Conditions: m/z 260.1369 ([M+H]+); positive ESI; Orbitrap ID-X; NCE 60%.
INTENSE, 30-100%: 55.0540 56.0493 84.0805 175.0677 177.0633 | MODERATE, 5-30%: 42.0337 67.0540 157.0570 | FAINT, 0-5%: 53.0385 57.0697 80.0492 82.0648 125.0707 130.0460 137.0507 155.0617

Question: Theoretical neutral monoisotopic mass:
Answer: 259.1296
Question: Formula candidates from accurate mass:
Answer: C12H16F3N3 (0.0 ppm), C10H13N9 (+0.9 ppm), C7H14FN9O (-3.5 ppm); 4 CHNOPSFCl formulas within 5 ppm
Question: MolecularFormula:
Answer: C12H16F3N3
Question: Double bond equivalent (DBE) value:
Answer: 5
Question: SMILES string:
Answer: CN(c1ccnc(C(F)(F)F)c1)C1CCNCC1
